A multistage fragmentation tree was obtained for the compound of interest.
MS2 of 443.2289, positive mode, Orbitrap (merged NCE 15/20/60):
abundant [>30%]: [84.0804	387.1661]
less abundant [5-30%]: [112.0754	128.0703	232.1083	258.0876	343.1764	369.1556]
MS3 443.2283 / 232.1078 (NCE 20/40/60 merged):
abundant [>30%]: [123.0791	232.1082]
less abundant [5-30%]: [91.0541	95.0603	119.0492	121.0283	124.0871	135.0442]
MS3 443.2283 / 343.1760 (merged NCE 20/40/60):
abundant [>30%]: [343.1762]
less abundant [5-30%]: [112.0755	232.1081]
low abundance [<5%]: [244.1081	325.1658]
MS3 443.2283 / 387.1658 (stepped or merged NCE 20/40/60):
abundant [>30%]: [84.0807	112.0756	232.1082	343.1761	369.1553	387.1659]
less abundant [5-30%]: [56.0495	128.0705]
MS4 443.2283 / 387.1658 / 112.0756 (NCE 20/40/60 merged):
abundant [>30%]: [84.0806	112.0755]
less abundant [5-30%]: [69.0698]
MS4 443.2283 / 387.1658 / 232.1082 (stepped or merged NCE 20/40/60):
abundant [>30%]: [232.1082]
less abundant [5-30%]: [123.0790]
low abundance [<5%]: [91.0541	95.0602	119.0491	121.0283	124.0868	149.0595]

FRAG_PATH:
C23H31N4O5+, minus C11H17NO3 gives C12H14N3O2+
C23H31N4O5+, minus C5H8O2 gives C18H23N4O3+
C23H31N4O5+, minus C4H8 gives C19H23N4O5+, minus C13H13N3O4 gives C6H10NO+
C23H31N4O5+, minus C4H8 gives C19H23N4O5+, minus C7H9NO3 gives C12H14N3O2+
Adduct: [M+H]+
Formula: C23H30N4O5
Smiles: CC(C)(C)OC(=O)N1CCCC(C(=O)Nc2cnn(CC3COc4ccccc4O3)c2)C1
